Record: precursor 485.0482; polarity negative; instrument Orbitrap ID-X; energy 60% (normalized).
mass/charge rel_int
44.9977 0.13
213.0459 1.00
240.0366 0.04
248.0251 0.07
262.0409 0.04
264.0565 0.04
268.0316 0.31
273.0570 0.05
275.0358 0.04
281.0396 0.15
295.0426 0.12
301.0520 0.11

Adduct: [M+HCOO]-
Neutral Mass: 440.0499
Formula: C18H12ClF3N4O4
Fragments: 44.9977 CHO2-
Groups: carboxylic acid; alcohol; aniline nitrogen; benzene ring; pyridine; aryl fluoride; aryl chloride
Smiles: c1(N2CC(O)C2)c(F)cc2c(=O)c(C(=O)O)cn(-c3nc(N)c(F)cc3F)c2c1Cl
Name: Delafloxacin
